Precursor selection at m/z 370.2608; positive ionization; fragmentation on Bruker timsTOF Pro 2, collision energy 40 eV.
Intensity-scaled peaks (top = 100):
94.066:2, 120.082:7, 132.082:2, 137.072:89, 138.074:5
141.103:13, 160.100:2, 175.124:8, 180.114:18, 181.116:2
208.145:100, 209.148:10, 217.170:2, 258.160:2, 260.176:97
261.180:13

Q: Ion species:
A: [M+H]+
Q: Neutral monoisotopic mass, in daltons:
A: 369.2529
Q: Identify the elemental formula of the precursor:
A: C21H32N5O+
Q: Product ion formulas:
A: 260.176 C15H22N3O+, 208.145 C11H18N3O+, 180.114 C9H14N3O+, 141.103 C7H13N2O+, 137.072 C7H9N2O+
Q: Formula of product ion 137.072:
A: C7H9N2O+
Q: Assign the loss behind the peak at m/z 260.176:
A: C6H10N2
Q: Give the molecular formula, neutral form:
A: C21H31N5O
Q: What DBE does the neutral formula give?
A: 9
Q: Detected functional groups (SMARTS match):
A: tertiary amine; aniline nitrogen; nitrile; urea; benzene ring; piperidine; piperazine
Q: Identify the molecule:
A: 4-cyano-N-[4-(4-phenylpiperazin-1-yl)butan-2-yl]piperidine-1-carboxamide
Q: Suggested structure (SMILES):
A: CC(CCN1CCN(c2ccccc2)CC1)NC(=O)N1CCC(C#N)CC1
